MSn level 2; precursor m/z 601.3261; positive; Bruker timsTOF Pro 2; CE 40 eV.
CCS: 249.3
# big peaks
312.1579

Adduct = [2M+Na]+
Formula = C17H23NO3
Fragments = 312.1579 C17H23NNaO3+
